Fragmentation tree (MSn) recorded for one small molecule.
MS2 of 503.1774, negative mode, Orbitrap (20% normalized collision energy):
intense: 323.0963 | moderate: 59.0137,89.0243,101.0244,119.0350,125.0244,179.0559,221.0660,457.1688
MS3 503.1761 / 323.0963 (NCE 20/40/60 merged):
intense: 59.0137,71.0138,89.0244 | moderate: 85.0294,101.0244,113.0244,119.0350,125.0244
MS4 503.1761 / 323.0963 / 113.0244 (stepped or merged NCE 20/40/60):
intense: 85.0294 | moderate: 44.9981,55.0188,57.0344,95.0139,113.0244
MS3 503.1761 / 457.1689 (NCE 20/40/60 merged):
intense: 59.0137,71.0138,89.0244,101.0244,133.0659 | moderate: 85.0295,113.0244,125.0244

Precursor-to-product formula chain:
C22H31O13-, minus C10H12O3 gives C12H19O10-, minus C7H14O7 gives C5H5O3-
C22H31O13-, minus CH2O2 gives C21H29O11-
1. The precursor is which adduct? [M+HCOO]-
2. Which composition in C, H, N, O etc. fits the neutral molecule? C21H30O11
3. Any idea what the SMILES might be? C=CCc1ccc(OC2OC(COC3OC(CO)C(O)C(O)C3O)C(O)C(O)C2O)cc1
